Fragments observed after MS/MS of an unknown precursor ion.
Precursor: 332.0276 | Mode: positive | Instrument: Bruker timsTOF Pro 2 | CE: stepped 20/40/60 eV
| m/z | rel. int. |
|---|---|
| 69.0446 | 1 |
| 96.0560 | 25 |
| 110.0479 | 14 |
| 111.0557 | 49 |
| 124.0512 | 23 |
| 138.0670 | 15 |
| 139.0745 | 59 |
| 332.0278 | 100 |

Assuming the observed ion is [M+H]+, M is 332.0276 - 1.0073 = 331.0203 Da.
Candidates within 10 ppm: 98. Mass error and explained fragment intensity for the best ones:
C10H10N3O8P -0.7 ppm, 100%
C11H10ClN3O7 -1.2 ppm, 100%
C7H15Cl2N7S2 -1.3 ppm, 100%
C12H11ClFN3O3S +2.9 ppm, 100%
In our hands C12H11ClFN3O3S and C10H10N3O8P covered the product ions equally; we went with C12H11ClFN3O3S (+2.9 ppm, RDBE 8).
Reading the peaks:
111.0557 C5H7N2O+, loss of C7H5ClFNO2S
96.0560 C4H6N3+, loss of C8H6ClFO3S
Suggested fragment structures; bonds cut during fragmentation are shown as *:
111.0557 *c1ncc(OC)cn1
Answer: 3-chloro-2-fluoro-N-(5-methoxypyrimidin-2-yl)-N-methylbenzene-1-sulfonamide; C12H11ClFN3O3S; COc1cnc(N(C)S(=O)(=O)c2cccc(Cl)c2F)nc1
